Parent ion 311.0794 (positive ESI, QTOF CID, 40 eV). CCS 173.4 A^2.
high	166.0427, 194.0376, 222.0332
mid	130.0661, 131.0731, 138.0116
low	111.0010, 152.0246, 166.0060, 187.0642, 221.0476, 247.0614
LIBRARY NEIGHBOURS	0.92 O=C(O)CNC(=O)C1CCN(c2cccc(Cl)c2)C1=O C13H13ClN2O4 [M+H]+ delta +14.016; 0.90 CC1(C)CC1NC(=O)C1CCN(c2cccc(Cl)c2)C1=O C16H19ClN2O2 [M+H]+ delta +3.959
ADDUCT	[M+H]+
FORMULA	C14H15ClN2O4
FRAGMENTS	222.0332 C11H9ClNO2+; 194.0376 C10H9ClNO+; 166.0427 C9H9ClN+
SMILES	CC(NC(=O)C1CCN(c2cccc(Cl)c2)C1=O)C(=O)O
